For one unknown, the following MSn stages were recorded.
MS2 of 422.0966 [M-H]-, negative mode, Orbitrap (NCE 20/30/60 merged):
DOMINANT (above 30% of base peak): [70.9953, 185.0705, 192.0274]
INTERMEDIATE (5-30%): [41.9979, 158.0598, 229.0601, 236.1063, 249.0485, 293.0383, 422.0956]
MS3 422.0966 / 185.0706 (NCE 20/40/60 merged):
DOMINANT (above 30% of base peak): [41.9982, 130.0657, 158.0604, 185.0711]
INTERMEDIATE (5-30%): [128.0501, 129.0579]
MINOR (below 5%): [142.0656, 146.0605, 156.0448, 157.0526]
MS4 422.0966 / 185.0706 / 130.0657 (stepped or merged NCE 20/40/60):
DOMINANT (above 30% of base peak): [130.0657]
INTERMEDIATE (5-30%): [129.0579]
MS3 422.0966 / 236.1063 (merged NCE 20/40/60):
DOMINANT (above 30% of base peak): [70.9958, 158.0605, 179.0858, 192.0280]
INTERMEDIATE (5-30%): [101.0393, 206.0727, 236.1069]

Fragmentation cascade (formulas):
C22H17FN3O3S-, minus C11H8FNO2S gives C11H9N2O-, minus C2HNO gives C9H8N-
Formula: C22H18FN3O3S
Smiles: Cc1nc(-c2ccc(F)cc2)sc1C(=O)NC(Cc1c[nH]c2ccccc12)C(=O)O
